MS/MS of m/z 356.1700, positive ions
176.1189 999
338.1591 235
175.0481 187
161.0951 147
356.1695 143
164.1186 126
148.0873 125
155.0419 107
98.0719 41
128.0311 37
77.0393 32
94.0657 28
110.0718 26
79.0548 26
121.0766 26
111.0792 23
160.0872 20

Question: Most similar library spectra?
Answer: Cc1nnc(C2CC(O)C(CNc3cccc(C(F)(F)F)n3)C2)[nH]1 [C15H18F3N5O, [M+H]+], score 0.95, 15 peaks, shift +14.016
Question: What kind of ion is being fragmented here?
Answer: [M+H]+
Question: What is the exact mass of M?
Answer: 355.1620
Question: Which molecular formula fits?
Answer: C16H20F3N5O
Question: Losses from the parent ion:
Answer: H2O (water) to 338.1591
Question: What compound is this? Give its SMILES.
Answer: CCc1nnc(C2CC(O)C(CNc3cccc(C(F)(F)F)n3)C2)[nH]1
Question: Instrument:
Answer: Bruker timsTOF Pro 2
Question: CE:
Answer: stepped 20/40/60 eV
Question: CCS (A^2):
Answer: 182.7
